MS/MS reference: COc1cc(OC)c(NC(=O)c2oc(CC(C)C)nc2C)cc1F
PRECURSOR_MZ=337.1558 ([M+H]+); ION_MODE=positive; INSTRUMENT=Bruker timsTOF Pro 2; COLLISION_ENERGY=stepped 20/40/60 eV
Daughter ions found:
97.053 (5) = C5H7NO+; 138.092 (4); 139.100 (6) = C8H13NO+; 140.108 (6) = C8H14NO+; 166.087 (5); 197.049 (12); 238.076 (17) = C11H11FN2O3+; 337.158 (100) = C17H22FN2O4+
